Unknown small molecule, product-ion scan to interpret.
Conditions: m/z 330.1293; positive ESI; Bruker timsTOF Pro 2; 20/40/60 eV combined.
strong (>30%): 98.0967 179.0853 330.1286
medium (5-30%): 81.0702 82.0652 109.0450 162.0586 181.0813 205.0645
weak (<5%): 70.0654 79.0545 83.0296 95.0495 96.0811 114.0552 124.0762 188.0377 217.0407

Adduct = [M+H]+
Precursor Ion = C14H21FN3O3S+
Diagnostic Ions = 109.0450 = fluorobenzyl
Formula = C14H20FN3O3S
Smiles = C1(CS(N)(=O)=O)CCN(C(=O)NCc2cccc(F)c2)CC1
